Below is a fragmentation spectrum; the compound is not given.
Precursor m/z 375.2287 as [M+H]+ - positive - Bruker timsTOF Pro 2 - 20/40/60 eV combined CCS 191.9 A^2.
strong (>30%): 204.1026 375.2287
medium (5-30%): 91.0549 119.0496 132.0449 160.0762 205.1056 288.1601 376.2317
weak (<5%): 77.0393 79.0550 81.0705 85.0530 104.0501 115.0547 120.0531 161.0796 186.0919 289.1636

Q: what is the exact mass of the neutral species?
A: 374.2206
Q: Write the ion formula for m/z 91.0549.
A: C7H7+
Q: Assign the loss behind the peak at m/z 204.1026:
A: C9H17NO2
Q: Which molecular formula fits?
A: C21H30N2O4
Q: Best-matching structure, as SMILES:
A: COC1CCC2OCCN(C(=O)c3ccccc3CN3CCOCC3)C2C1
Q: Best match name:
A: 6-methoxy-4-{2-[(morpholin-4-yl)methyl]benzoyl}-octahydro-2H-1,4-benzoxazine
